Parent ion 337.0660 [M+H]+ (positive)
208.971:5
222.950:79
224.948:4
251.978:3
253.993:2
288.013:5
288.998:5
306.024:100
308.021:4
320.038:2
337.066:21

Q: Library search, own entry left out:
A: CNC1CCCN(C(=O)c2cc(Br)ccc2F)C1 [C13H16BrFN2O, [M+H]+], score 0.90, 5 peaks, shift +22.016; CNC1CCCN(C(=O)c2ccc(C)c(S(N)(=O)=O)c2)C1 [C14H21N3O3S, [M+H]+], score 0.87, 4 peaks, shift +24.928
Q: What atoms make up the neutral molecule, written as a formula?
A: C14H17BrN4O
Q: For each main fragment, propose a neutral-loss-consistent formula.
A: 306.024 C13H13BrN3O+, 288.013 C13H11BrN3+, 222.950 C8H4BrN2O+
Q: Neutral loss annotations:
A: CH5N (methylamine) to 306.024
Q: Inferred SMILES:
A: CN(C(=O)c1cc(Br)cc2[nH]cnc12)C(CN)C1CC1
Q: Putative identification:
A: N-(2-amino-1-cyclopropylethyl)-6-bromo-N-methyl-1H-1,3-benzodiazole-4-carboxamide
Q: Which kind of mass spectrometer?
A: Bruker timsTOF Pro 2
Q: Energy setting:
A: 20 eV
Q: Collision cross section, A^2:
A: 177.3
